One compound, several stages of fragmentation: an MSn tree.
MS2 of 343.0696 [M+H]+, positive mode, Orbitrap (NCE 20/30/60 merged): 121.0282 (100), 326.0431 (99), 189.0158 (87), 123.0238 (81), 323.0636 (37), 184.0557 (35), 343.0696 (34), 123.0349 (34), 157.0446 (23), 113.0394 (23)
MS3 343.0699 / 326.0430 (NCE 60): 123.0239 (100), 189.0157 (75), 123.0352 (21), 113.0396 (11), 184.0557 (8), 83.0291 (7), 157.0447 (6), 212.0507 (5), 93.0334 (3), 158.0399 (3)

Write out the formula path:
C15H11F4N2O3+, minus H3N gives C15H8F4NO3+
Formula	C15H10F4N2O3
Smiles	NC(=O)c1cc(NC(=O)c2ccccc2OC(F)(F)F)ccc1F
